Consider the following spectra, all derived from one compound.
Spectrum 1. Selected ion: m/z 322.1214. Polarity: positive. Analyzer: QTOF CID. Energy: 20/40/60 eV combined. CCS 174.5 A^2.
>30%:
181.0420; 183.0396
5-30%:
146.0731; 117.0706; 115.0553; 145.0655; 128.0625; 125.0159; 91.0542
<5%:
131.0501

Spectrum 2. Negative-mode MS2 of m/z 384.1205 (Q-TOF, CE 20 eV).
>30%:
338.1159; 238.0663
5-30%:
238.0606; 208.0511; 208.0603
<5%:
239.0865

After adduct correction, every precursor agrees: 339.1247 from 322.1214 as [M+H-H2O]+, 339.1223 from 384.1205 as [M+HCOO]-.
1. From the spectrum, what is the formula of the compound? C17H22ClNO4
2. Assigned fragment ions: from the [M+HCOO]- precursor, 338.1159 C17H21ClNO4-; 208.0511 C11H11ClNO-
3. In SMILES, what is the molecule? CC(NC(=O)CC1(O)CCOCC1)c1cc(Cl)cc2c1OCC2
